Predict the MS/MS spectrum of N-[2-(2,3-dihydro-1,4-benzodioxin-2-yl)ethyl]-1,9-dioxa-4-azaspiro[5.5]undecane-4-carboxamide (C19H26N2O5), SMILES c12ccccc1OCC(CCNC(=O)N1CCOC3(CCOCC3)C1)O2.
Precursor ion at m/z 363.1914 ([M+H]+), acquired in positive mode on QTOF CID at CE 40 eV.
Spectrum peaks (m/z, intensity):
79.055:82 97.066:721 121.029:43 128.072:102 128.108:51 135.045:312 140.108:104 156.066:170 158.119:999 161.061:38 163.076:58 180.103:71
Collision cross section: 187.1
